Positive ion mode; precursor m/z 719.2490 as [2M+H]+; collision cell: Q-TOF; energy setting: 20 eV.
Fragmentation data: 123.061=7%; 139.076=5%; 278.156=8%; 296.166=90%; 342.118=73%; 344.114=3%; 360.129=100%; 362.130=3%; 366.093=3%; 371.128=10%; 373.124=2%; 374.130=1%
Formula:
C16H22FNO5S
Fragment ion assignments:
139.076 C8H11O2+
Structure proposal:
Cc1ccc(CS(=O)(=O)NCC(C(=O)O)C2CCOCC2)cc1F
